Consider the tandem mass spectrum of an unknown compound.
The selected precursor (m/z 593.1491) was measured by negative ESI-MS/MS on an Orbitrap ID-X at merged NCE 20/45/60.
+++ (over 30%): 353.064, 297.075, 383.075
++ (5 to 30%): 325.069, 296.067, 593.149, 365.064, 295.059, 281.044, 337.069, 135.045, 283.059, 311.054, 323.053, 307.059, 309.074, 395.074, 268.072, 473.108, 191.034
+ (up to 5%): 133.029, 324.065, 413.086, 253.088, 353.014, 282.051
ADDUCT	[M-H]-
NEUTRAL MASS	594.1585
PRECURSOR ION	C27H29O15-
FRAGMENTS	383.075 C20H15O8-, 365.064 C20H13O7-, 353.064 C19H13O7-, 325.069 C18H13O6-, 297.075 C17H13O5-, 296.067 C17H12O5-, 295.059 C17H11O5-, 281.044 C16H9O5-
FORMULA	C27H30O15
RDBE	13
CLASS	Isoflavonoids / Isoflavonoid C-glycosides
NP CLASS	Shikimates and Phenylpropanoids / Isoflavonoids
GROUPS	phenol; alcohol; benzene ring
NAME	Paniculatin
SMILES	O=c1c(-c2ccc(O)cc2)coc2c(C3OC(CO)C(O)C(O)C3O)c(O)c(C3OC(CO)C(O)C(O)C3O)c(O)c12
